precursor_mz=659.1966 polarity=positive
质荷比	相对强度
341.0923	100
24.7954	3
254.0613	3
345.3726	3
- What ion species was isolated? [2M+Na]+
- Neutral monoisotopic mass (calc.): 318.1038
- Elemental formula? C16H18N2O3S
- SMILES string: COC(=O)CN(C)C(=O)Cc1csc(-c2cccc(C)c2)n1
- Which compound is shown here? methyl 2-{N-methyl-2-[2-(3-methylphenyl)-1,3-thiazol-4-yl]acetamido}acetate
- Instrument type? Bruker timsTOF Pro 2
- Which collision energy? 60 eV
- CCS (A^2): 241.3
